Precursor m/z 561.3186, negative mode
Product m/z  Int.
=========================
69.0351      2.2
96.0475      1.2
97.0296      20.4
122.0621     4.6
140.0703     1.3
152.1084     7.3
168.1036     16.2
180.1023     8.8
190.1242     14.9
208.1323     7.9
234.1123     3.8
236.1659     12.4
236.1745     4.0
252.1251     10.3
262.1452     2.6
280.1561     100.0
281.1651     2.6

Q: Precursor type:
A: [2M-H]-
Q: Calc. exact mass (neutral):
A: 281.1627
Q: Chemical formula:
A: C15H23NO4
Q: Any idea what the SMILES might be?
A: CCOC1(C(=O)NC2CC3CC(C(=O)O)CC32)CCC1
Q: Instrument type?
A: Bruker timsTOF Pro 2
Q: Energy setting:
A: 60 eV
Q: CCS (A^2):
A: 239.2
